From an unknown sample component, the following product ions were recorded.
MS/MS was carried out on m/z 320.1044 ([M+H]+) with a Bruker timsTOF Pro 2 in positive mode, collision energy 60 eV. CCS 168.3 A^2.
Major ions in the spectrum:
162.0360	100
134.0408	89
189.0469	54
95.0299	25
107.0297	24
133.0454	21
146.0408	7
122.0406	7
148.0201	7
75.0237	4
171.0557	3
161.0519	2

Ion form [M+H]+; neutral M computed as 320.1044 - 1.0073 = 319.0971.
Even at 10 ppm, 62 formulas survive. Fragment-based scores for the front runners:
C15H14FN3O4 +0.9 ppm, 100%
C13H16F3N3OS +1.6 ppm, 83%
C9H15FN7O3P +4.1 ppm, 100%
Tie-break: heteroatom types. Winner C15H14FN3O4 (+0.9 ppm, RDBE 10); runner-up C9H15FN7O3P needs more element kinds.
Fragment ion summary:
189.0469 C10H6FN2O+, loss of C5H9NO3
146.0408 C9H5FN+, loss of C6H10N2O4
95.0299 C6H4F+, loss of C9H11N3O4
Fragment-to-structure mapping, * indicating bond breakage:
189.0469 *C(=O)c1c[nH]nc1-c1ccc(F)cc1
95.0299 *c1ccc(F)cc1
We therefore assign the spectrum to O=C(O)C1CN(C(=O)c2c[nH]nc2-c2ccc(F)cc2)CCO1, a compound of formula C15H14FN3O4.
